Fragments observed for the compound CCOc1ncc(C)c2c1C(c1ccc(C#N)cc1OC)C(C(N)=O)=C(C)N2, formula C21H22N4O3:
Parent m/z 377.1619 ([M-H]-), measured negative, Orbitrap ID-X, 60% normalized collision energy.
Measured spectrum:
41.9980=100
102.0343=14
172.0633=6
173.0711=2
